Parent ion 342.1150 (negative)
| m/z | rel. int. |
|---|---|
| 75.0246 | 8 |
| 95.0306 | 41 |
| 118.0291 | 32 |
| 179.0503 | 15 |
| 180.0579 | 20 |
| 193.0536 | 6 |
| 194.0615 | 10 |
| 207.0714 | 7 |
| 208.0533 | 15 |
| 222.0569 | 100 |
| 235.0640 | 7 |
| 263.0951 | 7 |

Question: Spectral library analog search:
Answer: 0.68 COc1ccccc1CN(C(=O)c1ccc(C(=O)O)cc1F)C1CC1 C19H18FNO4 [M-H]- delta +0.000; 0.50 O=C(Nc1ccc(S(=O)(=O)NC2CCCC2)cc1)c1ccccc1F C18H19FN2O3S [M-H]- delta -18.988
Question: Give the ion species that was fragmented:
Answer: [M-H]-
Question: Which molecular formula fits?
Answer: C19H18FNO4
Question: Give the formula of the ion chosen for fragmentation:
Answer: C19H17FNO4-
Question: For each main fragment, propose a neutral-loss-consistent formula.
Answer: 235.0640 C15H9NO2-, 222.0569 C11H9FNO3-, 207.0714 C11H10FNO2-, 95.0306 C6H4F-, 75.0246 C6H3-
Question: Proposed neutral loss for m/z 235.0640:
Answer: C4H8FO2
Question: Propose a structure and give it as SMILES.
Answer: COc1ccc(CN(C(=O)c2ccc(C(=O)O)cc2F)C2CC2)cc1
Question: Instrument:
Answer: Bruker timsTOF Pro 2
Question: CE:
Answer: 60 eV
Question: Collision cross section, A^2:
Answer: 188.9
